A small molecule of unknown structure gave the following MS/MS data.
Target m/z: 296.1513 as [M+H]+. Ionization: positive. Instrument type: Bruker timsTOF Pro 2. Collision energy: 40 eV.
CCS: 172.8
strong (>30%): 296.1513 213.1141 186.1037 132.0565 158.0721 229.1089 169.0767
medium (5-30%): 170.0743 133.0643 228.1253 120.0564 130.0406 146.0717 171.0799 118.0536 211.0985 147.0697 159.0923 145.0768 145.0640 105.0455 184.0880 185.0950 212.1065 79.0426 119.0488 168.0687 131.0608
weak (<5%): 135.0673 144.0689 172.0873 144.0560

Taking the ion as [M+H]+, the neutral mass is 296.1513 - 1.0073 = 295.1440 Da.
21 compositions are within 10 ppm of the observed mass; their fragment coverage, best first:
C16H17N5O +2.4 ppm, 100%
C14H22N3O2P -3.2 ppm, 90%
C13H18FN5O2 -1.5 ppm, 68%
Best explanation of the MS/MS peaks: C16H17N5O (+2.4 ppm, RDBE 11).
Going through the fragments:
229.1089 C12H13N4O+, loss of C4H5N
213.1141 C12H13N4+, loss of C4H5NO
186.1037 C11H12N3+, loss of C5H6N2O
158.0721 C9H8N3+, loss of C7H10N2O
132.0565 C7H6N3+, loss of C9H12N2O
Substructure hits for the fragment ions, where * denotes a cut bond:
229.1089 *c1nc(C2CCCN(c3ccncc3*)C2)no1
186.1037 *C1CCCN(c2ccncc2C#N)C1
Identified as N#Cc1cnccc1N1CCCC(c2noc(C3CC3)n2)C1 (molecular formula C16H17N5O).
